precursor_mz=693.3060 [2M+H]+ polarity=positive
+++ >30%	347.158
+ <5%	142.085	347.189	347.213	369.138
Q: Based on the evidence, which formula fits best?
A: C16H21F3N2O3
Q: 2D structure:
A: OCC1CCCN(C(=O)NC(c2ccc(OC)cc2)C(F)(F)F)C1
Q: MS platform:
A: Bruker timsTOF Pro 2
Q: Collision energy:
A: 20 eV
Q: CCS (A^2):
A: 246.9
